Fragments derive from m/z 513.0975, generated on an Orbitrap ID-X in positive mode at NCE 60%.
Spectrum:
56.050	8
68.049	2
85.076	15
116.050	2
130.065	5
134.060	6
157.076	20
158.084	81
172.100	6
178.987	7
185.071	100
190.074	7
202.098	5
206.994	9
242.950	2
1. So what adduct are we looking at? [M+H]+
2. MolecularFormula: C22H20ClF3N4O3S
3. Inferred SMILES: Cc1ccnn1-c1ccc(C(=O)N2CCN(S(=O)(=O)c3ccc(Cl)c(C(F)(F)F)c3)CC2)cc1
4. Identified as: Smurf1-IN-A01
